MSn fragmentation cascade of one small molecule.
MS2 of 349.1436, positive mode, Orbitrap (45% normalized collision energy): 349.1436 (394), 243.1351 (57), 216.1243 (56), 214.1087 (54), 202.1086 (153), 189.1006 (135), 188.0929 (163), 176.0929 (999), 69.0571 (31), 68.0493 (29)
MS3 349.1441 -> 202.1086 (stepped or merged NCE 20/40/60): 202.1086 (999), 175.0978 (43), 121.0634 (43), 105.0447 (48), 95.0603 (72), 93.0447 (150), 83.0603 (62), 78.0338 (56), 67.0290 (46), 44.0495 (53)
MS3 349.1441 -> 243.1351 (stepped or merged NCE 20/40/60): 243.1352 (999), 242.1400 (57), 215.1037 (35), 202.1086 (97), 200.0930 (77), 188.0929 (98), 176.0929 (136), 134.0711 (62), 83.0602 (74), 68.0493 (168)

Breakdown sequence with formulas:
C15H21N6O2S+ -(C5H9NO2S)-> C10H12N5+
C15H21N6O2S+ -(C3H6O2S)-> C12H15N6+
ADDUCT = [M+H]+
FORMULA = C15H20N6O2S
SMILES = C1CN(S(=O)(=O)C2CC2)CCN1c1cc(-n2cc(C)cn2)ncn1
